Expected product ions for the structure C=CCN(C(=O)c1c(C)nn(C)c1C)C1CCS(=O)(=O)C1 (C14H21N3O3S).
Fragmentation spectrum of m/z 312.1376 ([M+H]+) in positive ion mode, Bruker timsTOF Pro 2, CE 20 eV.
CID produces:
strong (>30%): 137.0713 [C7H9N2O+] 312.1381 [C14H22N3O3S+]
medium (5-30%): 174.0590 [C7H12NO2S+] 202.0538 [C8H12NO3S+]
weak (<5%): 151.1234 246.1604 [C14H20N3O+]
CCS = 172.3
